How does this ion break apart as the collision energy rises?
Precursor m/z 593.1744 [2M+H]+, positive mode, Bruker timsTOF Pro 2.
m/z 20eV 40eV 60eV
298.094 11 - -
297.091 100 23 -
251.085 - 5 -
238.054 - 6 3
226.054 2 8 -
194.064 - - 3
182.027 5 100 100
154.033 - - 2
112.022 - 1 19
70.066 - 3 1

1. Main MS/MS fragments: 182.027 C8H8NO2S+; 112.022 C5H6NS+
2. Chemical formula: C13H16N2O4S
3. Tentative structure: CC(=O)NCc1ccc(C(=O)N2CCCC2C(=O)O)s1
